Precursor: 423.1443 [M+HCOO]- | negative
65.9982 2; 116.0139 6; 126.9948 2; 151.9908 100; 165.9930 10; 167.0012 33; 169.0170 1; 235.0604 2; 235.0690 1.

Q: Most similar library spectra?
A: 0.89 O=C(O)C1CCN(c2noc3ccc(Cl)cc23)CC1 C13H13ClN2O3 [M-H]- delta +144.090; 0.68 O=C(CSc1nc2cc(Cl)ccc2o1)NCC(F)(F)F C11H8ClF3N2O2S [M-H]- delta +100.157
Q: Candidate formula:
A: C18H23ClN4O3
Q: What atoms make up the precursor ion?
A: C19H24ClN4O5-
Q: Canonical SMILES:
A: c1(Cl)ccc2onc(N3CCC(C(=O)NC(C)(C)CC(N)=O)CC3)c2c1
Q: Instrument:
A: Bruker timsTOF Pro 2
Q: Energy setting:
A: 60 eV
Q: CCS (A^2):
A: 205.1
